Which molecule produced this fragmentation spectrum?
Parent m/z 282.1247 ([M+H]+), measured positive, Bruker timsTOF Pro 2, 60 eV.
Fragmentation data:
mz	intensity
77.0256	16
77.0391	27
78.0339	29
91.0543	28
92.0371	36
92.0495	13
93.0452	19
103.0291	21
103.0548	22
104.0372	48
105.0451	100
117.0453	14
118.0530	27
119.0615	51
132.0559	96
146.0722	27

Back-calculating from [M+H]+, 282.1247 - 1.0073 yields a neutral mass of 281.1174 Da.
Considering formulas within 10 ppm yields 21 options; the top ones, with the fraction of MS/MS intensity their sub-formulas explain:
C9H15N9S +1.1 ppm, 100%
C16H15N3O2 +3.5 ppm, 100%
C11H16ClN7 +6.6 ppm, 100%
C11H13F2N7 -9.3 ppm, 100%
Fragment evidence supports C16H15N3O2 and C9H15N9S equally; accepted formula C16H15N3O2 at +3.5 ppm with RDBE 11.
Given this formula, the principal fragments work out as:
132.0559 C7H6N3+, loss of C9H10O2
119.0615 C7H7N2+, loss of C9H9NO2
105.0451 C6H5N2+, loss of C10H11NO2
104.0372 C6H4N2+, loss of C10H12NO2
92.0371 C5H4N2+, loss of C11H12NO2
91.0543 C7H7+, loss of C9H9N3O2; benzyl/tropylium
78.0339 C5H4N+, loss of C11H12N2O2
Assign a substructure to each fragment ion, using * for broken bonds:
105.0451 *c1ccc(C#N)nc1
104.0372 *c1ccc(C#N)nc1
78.0339 *c1ccc(*)nc1
The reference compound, C(#N)c1ccc(N2CCOC(c3cccc(O)c3)C2)cn1, has the formula C16H15N3O2.
